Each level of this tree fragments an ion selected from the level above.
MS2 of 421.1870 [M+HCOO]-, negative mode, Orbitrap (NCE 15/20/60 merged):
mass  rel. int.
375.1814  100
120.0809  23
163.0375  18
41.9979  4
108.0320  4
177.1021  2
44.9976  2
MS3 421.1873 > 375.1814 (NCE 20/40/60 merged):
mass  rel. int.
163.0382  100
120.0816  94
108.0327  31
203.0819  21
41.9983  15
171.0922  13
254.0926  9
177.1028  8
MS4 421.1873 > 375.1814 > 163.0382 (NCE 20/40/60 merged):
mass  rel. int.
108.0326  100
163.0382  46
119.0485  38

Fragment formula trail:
C23H25N4O4- -(CH2O2)-> C22H23N4O2- -(C15H18N)-> C7H5N3O2-
FORMULA: C22H24N4O2
SMILES: Cc1cccc(C)c1NC(=O)CNC(=O)c1cnn(Cc2ccccc2)c1C
